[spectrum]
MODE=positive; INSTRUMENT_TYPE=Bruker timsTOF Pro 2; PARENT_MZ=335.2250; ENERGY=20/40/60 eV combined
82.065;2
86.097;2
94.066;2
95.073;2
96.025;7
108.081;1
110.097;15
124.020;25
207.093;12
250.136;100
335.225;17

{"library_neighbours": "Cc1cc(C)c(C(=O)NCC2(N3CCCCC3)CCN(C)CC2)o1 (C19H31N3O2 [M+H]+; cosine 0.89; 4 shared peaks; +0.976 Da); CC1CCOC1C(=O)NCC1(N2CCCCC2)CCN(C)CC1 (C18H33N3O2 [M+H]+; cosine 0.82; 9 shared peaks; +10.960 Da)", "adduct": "[M+H]+", "neutral_mass": "334.2169", "formula": "C18H27FN4O", "smiles": "CN1CCC(CNC(=O)c2ccncc2F)(N2CCCCC2)CC1"}
